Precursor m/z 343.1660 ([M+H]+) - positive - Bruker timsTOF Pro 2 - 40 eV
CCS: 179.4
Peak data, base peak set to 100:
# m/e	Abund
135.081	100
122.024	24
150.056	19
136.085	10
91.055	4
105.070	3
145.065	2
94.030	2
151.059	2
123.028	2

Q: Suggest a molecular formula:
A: C19H22N2O4
Q: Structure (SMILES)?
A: n1cccc(C(=O)NC(CC(=O)OC)c2ccc(C)cc2)c1OCC
